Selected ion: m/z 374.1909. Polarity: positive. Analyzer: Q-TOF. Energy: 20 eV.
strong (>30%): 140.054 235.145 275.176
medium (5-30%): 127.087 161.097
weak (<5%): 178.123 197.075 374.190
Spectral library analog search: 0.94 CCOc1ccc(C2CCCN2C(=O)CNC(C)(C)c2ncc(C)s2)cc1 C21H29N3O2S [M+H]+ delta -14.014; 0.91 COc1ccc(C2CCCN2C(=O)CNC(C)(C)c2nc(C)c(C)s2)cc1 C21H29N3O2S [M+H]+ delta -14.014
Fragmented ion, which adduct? [M+H]+
Exact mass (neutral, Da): 373.1824
Based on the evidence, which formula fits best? C20H27N3O2S
Give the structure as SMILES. c1cc(OC)ccc1C1CCCN1C(=O)CNC(C)(C)c1ncc(C)s1
